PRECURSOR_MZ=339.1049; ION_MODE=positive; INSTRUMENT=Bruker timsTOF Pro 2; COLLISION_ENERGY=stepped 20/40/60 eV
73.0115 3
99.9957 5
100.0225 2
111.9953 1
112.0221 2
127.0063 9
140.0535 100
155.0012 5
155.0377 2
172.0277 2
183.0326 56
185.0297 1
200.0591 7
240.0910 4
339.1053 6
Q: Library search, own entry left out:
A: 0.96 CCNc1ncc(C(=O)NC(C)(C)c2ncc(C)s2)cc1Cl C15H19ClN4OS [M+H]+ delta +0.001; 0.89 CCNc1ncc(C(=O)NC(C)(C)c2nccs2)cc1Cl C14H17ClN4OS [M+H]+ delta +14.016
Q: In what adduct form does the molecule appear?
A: [M+H]+
Q: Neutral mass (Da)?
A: 338.0968
Q: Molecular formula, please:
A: C15H19ClN4OS
Q: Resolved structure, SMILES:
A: CCNc1ncc(C(=O)NC(C)(C)c2nc(C)cs2)cc1Cl
